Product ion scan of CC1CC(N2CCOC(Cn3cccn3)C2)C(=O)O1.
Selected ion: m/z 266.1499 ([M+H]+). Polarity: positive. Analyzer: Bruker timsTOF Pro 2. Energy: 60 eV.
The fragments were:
72.045 | 37; 80.051 | 26; 81.046 | 61; 95.061 | 47; 100.040 | 33
107.061 | 96; 112.076 | 17; 125.072 | 100
